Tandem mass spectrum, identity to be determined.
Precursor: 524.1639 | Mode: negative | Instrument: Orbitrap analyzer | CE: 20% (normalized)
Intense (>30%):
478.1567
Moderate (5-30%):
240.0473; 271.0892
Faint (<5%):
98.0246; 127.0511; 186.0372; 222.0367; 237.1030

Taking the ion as [M+HCOO]-, the neutral mass is 524.1639 - 44.9982 = 479.1657 Da.
Accurate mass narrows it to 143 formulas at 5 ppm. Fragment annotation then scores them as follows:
C26H23F2N3O4 +0.1 ppm, 100%
C21H29N5O4S2 -0.8 ppm, 100%
C16H21F4N9O4 +0.9 ppm, 100%
C20H25N5O9 +1.0 ppm, 100%
Equal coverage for C26H23F2N3O4 and C20H25N5O9 in the MS/MS; the formula we report is C26H23F2N3O4 (+0.1 ppm, RDBE 16).
Taking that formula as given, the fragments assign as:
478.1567 C26H22F2N3O4-, loss of formic acid from the adduct (CH2O2)
240.0473 C11H8F2NO3-, loss of C16H16N2O3
127.0511 C5H7N2O2-, loss of C22H17F2NO4
Substructures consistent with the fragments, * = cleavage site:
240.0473 *C(=O)C(C)NC(=O)C(O)c1cc(F)cc(F)c1
Chemotaxonomic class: Organic acids and derivatives > Carboxylic acids and derivatives > Amino acids, peptides, and analogues
Structure: CC(NC(=O)C(O)c1cc(F)cc(F)c1)C(=O)NC1C(=O)N(C)c2ccccc2-c2ccccc21 (C26H23F2N3O4).
